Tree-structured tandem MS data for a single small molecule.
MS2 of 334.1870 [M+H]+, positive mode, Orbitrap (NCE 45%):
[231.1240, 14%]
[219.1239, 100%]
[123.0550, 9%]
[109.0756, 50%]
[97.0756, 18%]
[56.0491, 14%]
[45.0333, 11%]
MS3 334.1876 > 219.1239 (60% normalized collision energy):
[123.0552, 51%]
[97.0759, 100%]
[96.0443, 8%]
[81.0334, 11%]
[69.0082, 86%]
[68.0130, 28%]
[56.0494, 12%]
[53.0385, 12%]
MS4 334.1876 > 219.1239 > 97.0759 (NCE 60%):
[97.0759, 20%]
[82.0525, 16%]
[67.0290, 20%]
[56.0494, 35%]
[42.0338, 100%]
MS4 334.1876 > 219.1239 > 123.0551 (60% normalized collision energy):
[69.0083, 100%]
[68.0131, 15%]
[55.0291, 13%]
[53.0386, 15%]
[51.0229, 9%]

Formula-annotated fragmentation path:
C16H24N5O3+ -(C5H9NO2)-> C11H15N4O+ -(C6H6N2O)-> C5H9N2+
C16H24N5O3+ -(C5H9NO2)-> C11H15N4O+ -(C5H8N2)-> C6H7N2O+
formula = C16H23N5O3
smiles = CCc1cc(=O)n(CC(=O)NCCOC)c(-n2nc(C)cc2C)n1
